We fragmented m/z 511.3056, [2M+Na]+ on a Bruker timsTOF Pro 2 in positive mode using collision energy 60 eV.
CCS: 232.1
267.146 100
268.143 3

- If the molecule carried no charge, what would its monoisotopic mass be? 244.1576
- Candidate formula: C15H20N2O
- Annotate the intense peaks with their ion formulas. 267.146 C15H20N2NaO+
